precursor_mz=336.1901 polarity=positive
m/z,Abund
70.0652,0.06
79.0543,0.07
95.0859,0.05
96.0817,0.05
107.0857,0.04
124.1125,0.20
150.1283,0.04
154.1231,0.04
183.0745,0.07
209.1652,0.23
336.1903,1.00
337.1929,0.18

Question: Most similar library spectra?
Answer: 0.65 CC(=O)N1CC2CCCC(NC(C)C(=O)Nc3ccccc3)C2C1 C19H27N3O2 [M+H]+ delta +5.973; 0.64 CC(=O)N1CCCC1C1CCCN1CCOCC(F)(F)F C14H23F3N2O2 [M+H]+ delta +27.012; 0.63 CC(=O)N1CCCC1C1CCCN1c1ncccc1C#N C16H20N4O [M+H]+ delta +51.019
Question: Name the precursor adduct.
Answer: [M+H]+
Question: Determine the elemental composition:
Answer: C15H24F3N3O2
Question: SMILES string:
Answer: CC(=O)N1CCCC1C1CCCN1C(C)C(=O)NCC(F)(F)F
Question: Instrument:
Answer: Bruker timsTOF Pro 2
Question: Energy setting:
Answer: stepped 20/40/60 eV
Question: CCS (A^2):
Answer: 171.4
